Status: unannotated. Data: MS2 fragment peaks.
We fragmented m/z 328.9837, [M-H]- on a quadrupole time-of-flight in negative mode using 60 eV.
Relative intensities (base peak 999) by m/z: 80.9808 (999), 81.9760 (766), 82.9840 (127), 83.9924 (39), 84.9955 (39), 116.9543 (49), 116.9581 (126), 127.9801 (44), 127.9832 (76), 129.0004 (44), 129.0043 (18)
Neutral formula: C12H11ClN2O3S2
Proposed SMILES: O=C(OCC)c1csc(CNC(=O)c2ccc(Cl)s2)n1
